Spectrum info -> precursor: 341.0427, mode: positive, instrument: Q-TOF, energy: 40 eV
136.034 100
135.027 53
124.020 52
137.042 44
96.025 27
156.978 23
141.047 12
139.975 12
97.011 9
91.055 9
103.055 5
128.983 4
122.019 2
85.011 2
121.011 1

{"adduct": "[M+H]+", "candidate_formulas": "C14H13FN2O3S2 (+0.8 ppm), C16H12Cl2F2N2 (+2.5 ppm), C14H14ClN2O4P (-7.5 ppm); 136 CHNOPSFCl formulas within 10 ppm", "formula": "C14H13FN2O3S2", "precursor_ion": "C14H14FN2O3S2+", "smiles": "CC1CC(NC(=O)c2ccc(F)cn2)c2ccsc2S1(=O)=O"}
